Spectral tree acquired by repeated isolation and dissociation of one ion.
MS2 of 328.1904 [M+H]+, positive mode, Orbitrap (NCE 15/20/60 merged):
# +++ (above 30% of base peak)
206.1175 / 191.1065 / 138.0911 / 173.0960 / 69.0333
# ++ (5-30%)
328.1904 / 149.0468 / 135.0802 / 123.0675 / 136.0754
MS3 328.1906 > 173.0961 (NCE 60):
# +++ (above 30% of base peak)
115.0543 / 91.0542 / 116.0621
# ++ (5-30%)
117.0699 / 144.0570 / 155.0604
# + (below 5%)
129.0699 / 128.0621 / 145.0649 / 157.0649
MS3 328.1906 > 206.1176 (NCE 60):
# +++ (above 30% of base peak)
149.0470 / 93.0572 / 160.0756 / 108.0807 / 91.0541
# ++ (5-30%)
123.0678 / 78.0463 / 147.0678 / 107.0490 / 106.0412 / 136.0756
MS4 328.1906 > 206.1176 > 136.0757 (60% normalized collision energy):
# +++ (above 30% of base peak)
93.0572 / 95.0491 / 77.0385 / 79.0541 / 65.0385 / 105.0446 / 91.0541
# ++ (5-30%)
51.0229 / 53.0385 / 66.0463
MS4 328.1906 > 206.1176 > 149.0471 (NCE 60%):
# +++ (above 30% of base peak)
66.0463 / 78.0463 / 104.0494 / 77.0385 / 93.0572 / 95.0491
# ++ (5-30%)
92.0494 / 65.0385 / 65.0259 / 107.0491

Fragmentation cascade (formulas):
C20H26NO3+ -(C8H13NO2)-> C12H13O+
C20H26NO3+ -(C8H10O)-> C12H16NO2+ -(C4H6O)-> C8H10NO+
C20H26NO3+ -(C8H10O)-> C12H16NO2+ -(C4H9)-> C8H7NO2+
formula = C20H25NO3
smiles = CCc1ccc(OCCCC(=O)Nc2cc(C)ccc2OC)cc1
name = 4-(4-ethylphenoxy)-N-(2-methoxy-5-methylphenyl)butanamide
